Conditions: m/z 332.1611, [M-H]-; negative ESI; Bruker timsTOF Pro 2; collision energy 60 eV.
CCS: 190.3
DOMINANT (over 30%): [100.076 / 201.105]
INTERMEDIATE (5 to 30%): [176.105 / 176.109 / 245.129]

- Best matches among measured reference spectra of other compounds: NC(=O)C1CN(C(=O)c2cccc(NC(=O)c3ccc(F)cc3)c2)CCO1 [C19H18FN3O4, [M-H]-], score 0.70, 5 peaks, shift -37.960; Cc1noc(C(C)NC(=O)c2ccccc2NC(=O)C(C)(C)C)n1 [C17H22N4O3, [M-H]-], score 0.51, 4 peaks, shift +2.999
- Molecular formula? C17H23N3O4
- Note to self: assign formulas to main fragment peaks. 245.129 C14H17N2O2-, 176.109 C11H14NO-, 100.076 C5H10NO-
- functional_groups: amide; benzene ring; morpholine
- Annotated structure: CC(C)(C)C(=O)Nc1cccc(C(=O)N2CCOC(C(N)=O)C2)c1
